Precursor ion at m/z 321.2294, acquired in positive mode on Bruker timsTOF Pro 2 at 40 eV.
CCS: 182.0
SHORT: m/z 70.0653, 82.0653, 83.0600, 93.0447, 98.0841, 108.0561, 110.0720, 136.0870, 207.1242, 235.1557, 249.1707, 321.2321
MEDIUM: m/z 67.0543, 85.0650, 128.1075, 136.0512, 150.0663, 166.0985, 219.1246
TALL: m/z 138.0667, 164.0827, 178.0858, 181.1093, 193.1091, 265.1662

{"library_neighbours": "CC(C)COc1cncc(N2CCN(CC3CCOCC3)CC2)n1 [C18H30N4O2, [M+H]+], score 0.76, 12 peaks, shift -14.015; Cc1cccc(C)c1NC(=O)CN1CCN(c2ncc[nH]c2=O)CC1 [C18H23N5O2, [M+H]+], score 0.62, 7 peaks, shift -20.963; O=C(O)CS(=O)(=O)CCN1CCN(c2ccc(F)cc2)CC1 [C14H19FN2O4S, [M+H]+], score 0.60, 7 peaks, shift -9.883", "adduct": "[M+H]+", "formula": "C17H28N4O2", "smiles": "CC(C)COc1cncc(N2CCN(C3CCOCC3)CC2)n1"}
